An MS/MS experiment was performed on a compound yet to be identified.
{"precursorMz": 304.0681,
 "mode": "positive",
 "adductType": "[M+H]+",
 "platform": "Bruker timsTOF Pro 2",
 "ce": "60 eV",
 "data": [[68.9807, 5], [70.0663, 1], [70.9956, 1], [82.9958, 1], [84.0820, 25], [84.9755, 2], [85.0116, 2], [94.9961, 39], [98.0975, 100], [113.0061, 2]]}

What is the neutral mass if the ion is [M+H]+? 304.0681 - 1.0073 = 303.0608 Da.
A 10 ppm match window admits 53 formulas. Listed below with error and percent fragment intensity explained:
C14H19Cl2NS -2.3 ppm, 100%
C12H17NO4S2 +3.0 ppm, 100%
C15H14ClN3S +3.7 ppm, 100%
Fragment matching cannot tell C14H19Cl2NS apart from C12H17NO4S2; the correct formula is C12H17NO4S2 (+3.0 ppm, RDBE 5).
Candidate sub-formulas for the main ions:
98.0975 C6H12N+, loss of C6H6O4S2
94.9961 C5H3S+, loss of C7H15NO4S
84.0820 C5H10N+, loss of C7H8O4S2; tetrahydropyridinium (piperidine type)
Substructures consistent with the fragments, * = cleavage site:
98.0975 *N1CCC(C)CC1
94.9961 *c1cc(C)c(*)s1
84.0820 *C1CCN(*)CC1
Spectrum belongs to 3-methyl-5-[(4-methylpiperidin-1-yl)sulfonyl]thiophene-2-carboxylic acid (C12H17NO4S2); structure given as Cc1cc(S(=O)(=O)N2CCC(C)CC2)sc1C(=O)O.
